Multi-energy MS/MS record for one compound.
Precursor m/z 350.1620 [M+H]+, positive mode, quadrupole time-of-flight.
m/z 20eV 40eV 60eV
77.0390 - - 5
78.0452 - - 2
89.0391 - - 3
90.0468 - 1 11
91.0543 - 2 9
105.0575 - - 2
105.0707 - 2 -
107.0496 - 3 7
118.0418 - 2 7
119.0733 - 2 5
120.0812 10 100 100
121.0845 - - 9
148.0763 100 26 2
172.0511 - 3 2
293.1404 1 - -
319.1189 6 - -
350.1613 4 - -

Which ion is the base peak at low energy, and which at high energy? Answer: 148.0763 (C9H10NO+) and 120.0812 (C8H10N+), respectively.
- Chemical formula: C19H19N5O2
- Structure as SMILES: CNC(=O)c1ccc(CN(C)C(=O)c2cnn(-c3ccccc3)n2)cc1
